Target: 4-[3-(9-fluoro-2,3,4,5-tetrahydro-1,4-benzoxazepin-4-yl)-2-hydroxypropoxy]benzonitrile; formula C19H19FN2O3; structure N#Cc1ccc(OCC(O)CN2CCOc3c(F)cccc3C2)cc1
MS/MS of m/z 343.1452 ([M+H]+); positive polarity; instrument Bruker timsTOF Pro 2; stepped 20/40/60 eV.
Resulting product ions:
**over 30%** 343.146 [C19H20FN2O3+] 219.113 [C12H15N2O2+]
**5 to 30%** 102.034 [C7H4N+] 132.045 [C8H6NO+] 217.098 [C12H13N2O2+] 130.066 [C9H8N+] 158.061
